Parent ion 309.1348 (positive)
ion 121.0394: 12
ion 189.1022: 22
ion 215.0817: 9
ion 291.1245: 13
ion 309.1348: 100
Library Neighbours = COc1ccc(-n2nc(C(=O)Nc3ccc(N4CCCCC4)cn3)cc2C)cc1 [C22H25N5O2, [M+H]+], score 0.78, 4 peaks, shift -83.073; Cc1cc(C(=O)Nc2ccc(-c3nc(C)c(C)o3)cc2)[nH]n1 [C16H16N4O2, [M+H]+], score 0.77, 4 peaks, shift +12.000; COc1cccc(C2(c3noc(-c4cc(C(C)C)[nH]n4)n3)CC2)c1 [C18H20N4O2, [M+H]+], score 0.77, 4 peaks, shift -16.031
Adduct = [M+H]+
Neutral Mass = 308.1273
Formula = C17H16N4O2
Groups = amide; methoxy; benzene ring; pyridine; pyrazole
Smiles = COc1ccc(-c2cc(C(=O)Nc3ccccn3)n(C)n2)cc1
Name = EiM08-38451
Instrument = Orbitrap ID-X
Collision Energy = NCE 20
